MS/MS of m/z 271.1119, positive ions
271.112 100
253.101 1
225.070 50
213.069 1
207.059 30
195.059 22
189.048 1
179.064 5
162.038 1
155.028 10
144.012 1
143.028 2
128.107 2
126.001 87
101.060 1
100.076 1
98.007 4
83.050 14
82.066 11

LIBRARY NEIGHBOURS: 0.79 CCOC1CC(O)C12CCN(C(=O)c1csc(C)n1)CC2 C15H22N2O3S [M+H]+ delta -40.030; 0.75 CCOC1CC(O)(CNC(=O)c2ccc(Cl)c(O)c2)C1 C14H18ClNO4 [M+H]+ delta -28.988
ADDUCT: [M+H]+
NEUTRAL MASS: 270.1038
FORMULA: C12H18N2O3S
PRECURSOR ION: C12H19N2O3S+
FRAGMENTS: 225.070 C10H13N2O2S+, 207.059 C10H11N2OS+, 126.001 C5H4NOS+
NEUTRAL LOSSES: C2H6O (ethanol) to 225.070
SMILES: C(=O)(c1cc(C)sn1)N1CC(CO)C(OCC)C1
NAME: [4-ethoxy-1-(5-methyl-1,2-thiazole-3-carbonyl)pyrrolidin-3-yl]methanol
INSTRUMENT: Bruker timsTOF Pro 2
COLLISION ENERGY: 20 eV
CCS: 160.7
